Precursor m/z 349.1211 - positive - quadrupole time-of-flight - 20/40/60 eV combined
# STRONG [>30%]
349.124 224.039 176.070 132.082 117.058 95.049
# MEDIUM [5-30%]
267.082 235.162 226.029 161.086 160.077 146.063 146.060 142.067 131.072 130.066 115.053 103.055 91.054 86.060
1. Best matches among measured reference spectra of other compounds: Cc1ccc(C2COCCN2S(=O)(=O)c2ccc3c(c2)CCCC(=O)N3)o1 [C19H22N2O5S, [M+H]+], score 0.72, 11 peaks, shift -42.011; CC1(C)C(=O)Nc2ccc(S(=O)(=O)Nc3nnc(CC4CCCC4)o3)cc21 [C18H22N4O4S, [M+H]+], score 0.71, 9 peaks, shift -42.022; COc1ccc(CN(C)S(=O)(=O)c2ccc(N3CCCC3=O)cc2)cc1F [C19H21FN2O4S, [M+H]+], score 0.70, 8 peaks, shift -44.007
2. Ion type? [M+H]+
3. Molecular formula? C17H20N2O4S
4. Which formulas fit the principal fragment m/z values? 224.039 C10H10NO3S+, 132.082 C9H10N+, 95.049 C6H7O+
5. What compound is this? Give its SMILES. Cc1occc1CN(C)S(=O)(=O)c1ccc2c(c1)C(C)(C)C(=O)N2
